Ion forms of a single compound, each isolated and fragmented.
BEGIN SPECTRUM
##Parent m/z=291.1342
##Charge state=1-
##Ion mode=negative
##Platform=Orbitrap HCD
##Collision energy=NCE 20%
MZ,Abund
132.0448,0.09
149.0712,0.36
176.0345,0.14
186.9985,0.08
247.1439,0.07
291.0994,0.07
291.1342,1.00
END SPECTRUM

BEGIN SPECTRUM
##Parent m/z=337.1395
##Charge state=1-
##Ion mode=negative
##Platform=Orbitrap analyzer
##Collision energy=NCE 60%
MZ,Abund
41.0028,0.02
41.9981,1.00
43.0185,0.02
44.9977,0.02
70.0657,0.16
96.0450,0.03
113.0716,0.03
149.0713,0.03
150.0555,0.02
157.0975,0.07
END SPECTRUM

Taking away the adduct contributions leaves 292.1415 from 291.1342 as [M-H]-; 292.1413 from 337.1395 as [M+HCOO]-.
Q: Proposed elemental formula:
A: C15H20N2O4
Q: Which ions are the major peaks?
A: from the [M-H]- precursor, 247.1439 C14H19N2O2-; 176.0345 C9H6NO3-; 149.0712 C8H9N2O-; 132.0448 C8H6NO-
Q: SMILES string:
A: CC1CC(NC(=O)NCc2cccc(C(=O)O)c2)C(C)O1
